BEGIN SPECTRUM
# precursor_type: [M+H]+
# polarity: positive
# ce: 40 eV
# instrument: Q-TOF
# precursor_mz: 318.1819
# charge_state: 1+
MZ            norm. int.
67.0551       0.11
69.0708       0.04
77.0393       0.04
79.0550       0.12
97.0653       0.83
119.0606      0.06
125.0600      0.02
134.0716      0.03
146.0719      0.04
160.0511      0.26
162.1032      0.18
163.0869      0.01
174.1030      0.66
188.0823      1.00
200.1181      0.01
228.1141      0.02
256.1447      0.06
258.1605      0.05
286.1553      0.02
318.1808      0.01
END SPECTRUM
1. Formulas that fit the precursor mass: C17H23N3O3 (+2.2 ppm), C11H25F2N3O5 (-5.1 ppm), C12H23F4N3O2 (+6.3 ppm), C10H20FN9O2 (+7.0 ppm), C15H22F3N3O (+9.9 ppm); 22 CHNOPSFCl formulas within 10 ppm
2. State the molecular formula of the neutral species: C17H23N3O3
3. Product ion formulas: 188.0823 C10H10N3O+; 174.1030 C10H12N3+; 97.0653 C6H9O+
4. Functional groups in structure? amide; methoxy; benzene ring; imidazole
5. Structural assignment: CCn1c(NC(=O)C2(COC)CCOCC2)nc2ccccc21
6. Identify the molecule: N-(1-ethyl-1H-1,3-benzodiazol-2-yl)-4-(methoxymethyl)oxane-4-carboxamide
